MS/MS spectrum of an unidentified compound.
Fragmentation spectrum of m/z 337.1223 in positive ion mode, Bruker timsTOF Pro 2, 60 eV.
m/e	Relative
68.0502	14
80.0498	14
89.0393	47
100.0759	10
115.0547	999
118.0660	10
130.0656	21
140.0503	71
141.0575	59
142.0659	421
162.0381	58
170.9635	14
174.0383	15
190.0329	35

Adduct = [M+H]+
Formula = C16H20N2O4S
Smiles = COC1CC(CO)N(S(=O)(=O)c2cccc3cc(C)cnc23)C1
